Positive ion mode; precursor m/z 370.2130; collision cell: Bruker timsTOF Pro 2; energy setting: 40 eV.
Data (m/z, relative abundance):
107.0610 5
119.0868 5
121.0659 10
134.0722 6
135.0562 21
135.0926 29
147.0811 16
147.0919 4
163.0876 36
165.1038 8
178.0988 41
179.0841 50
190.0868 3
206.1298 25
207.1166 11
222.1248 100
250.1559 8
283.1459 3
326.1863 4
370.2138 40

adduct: [M+H]+
formula: C21H27N3O3
smiles: CCn1nc2c(c1C(=O)N1CCOc3ccc(C)cc3C1)CC(C)OC2C
